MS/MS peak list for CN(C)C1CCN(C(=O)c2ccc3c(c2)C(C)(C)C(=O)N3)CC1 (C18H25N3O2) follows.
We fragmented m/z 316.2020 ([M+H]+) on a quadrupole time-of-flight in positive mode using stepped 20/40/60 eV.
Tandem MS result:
30-100%: 188.071	316.203
5-30%: 160.076	117.058	145.053	173.047	132.081
0-5%: 115.055	105.070	131.073
Ion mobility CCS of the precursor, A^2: 182.3
